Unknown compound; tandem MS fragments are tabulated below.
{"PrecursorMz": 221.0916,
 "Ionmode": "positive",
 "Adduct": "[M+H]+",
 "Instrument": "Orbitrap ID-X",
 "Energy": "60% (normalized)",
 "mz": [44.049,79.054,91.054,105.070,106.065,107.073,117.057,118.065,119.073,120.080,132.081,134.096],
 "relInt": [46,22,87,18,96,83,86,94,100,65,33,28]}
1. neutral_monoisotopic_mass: 220.0848
2. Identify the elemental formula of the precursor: C11H13N2O3+
3. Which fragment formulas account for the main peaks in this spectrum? 120.080 C8H10N+, 119.073 C8H9N+, 118.065 C8H8N+, 117.057 C8H7N+, 107.073 C7H9N+, 106.065 C7H8N+, 91.054 C7H7+, 44.049 C2H6N+
4. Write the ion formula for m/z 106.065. C7H8N+
5. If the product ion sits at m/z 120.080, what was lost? C3H3NO3
6. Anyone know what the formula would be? C11H12N2O3
7. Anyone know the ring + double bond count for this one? 7
8. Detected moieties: carboxylic acid; urea; benzene ring
9. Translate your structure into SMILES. Cc1cc(C(=O)O)ccc1N1CCNC1=O
